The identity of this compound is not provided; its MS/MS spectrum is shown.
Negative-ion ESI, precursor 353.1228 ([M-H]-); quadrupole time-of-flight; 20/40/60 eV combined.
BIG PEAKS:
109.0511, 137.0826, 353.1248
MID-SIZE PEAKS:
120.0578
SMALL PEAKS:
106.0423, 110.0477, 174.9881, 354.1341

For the [M-H]- case the neutral comes to 353.1228 + 1.0073 = 354.1301 Da.
Elemental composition C16H17F3N4O2 (-0.8 ppm, RDBE 9), picked from 86 formulas within 10 ppm.
Assign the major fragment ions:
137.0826 C6H9N4-, loss of C10H7F3O2
109.0511 C4H5N4-, loss of C12H11F3O2
The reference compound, c1(CC(=O)NC2(c3nnc[nH]3)CCC2)cccc(OCC(F)(F)F)c1, has the formula C16H17F3N4O2.
